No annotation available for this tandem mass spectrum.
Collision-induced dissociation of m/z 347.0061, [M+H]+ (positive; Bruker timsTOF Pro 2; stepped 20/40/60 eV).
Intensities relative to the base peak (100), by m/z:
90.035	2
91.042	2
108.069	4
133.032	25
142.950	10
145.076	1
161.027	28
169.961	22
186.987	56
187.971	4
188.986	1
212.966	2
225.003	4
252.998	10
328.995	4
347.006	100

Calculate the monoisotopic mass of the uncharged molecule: 345.9987. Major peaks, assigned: 328.995 C12H14BrN2O2S+, 252.998 C10H10BrN2O+, 225.003 C9H10BrN2+, 186.987 C6H8BrN2+, 169.961 C6H5BrN+, 161.027 C6H9O3S+, 133.032 C5H9O2S+, 108.069 C6H8N2+. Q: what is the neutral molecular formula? C12H15BrN2O3S. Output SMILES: Cc1nc(NC(=O)CC2CCS(=O)(=O)C2)ccc1Br.
